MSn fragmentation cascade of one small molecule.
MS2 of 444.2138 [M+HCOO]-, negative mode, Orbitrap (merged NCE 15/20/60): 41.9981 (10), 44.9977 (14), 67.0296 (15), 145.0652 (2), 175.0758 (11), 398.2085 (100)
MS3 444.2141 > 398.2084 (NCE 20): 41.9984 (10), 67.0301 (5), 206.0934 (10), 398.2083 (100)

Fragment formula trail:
C23H30N3O6- -(CH2O2)-> C22H28N3O4-
Molecular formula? C22H29N3O4. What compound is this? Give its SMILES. COc1ccc(C2(C(=O)NC3CC(Cn4ccnc4)CC3O)CCOCC2)cc1.
